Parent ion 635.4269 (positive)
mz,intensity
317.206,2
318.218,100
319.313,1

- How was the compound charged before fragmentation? [2M+H]+
- Neutral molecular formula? C18H27N3O2
- Instrument: Bruker timsTOF Pro 2
- Energy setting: 40 eV
- Collision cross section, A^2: 270.1
